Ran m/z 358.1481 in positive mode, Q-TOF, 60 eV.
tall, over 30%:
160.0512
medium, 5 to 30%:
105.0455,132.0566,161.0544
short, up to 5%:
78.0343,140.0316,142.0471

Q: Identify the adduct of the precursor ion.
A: [M+H]+
Q: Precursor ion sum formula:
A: C18H18F2N5O+
Q: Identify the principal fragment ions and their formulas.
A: 160.0512 C8H6N3O+, 142.0471 C7H6F2N+, 140.0316 C7H4F2N+, 78.0343 C5H4N+
Q: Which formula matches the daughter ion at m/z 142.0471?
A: C7H6F2N+
Q: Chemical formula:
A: C18H17F2N5O
Q: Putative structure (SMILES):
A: Cc1ccn2ncc(C(=O)NC3CCN(c4c(F)cccc4F)C3)c2n1
